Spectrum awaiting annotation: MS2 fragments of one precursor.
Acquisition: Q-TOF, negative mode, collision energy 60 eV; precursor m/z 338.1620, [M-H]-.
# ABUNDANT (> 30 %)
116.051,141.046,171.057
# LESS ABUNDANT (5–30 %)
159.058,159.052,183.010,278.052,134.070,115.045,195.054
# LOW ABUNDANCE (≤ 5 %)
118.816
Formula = C18H21N5O2
Smiles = Cn1cnnc1C1CC(O)C(CNC(=O)c2cccc3[nH]ccc23)C1
